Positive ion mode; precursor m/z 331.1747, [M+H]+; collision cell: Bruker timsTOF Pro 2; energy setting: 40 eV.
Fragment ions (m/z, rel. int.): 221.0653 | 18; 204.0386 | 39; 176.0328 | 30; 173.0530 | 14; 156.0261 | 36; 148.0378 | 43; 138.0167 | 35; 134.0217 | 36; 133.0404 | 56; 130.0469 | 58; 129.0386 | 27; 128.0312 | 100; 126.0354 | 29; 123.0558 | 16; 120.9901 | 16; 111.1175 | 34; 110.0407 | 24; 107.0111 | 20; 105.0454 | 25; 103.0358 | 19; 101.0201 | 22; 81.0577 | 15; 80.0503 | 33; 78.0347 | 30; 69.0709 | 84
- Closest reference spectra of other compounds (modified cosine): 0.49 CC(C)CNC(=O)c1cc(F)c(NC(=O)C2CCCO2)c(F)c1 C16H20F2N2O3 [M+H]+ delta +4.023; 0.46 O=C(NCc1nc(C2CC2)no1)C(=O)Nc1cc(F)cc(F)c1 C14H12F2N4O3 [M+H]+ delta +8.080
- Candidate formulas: C15H21F3N4O (+2.1 ppm), C11H28FN4O2PS (+5.9 ppm), C10H24F2N6O2S (+7.5 ppm); 40 CHNOPSFCl formulas within 10 ppm
- Identify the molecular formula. C15H21F3N4O
- Looking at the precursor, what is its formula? C15H22F3N4O+
- Exercise: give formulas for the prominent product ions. 204.0386 C7H5F3N3O+; 111.1175 C8H15+; 69.0709 C5H9+
- Write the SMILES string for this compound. CC1(C)CCCCC1NC(=O)c1nnn(C2CC2)c1C(F)(F)F
- Compound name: 1-cyclopropyl-N-(2,2-dimethylcyclohexyl)-5-(trifluoromethyl)-1H-1,2,3-triazole-4-carboxamide
